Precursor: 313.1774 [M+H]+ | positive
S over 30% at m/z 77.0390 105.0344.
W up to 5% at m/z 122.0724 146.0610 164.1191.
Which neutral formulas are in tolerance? C16H20N6O (+0.8 ppm), C9H25N6O4P (+8.4 ppm), C16H25FN2OS (+9.5 ppm); 29 CHNOPSFCl formulas within 10 ppm
What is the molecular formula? C16H20N6O
Exercise: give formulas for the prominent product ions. 105.0344 C7H5O+; 77.0390 C6H5+
Functional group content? amide; nitrile; benzene ring
Candidate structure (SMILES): CC(C)C(NC(=O)c1ccccc1)c1nnn(CCCC#N)n1
Instrument: Bruker timsTOF Pro 2
Energy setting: 40 eV
Collision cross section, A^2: 171.8
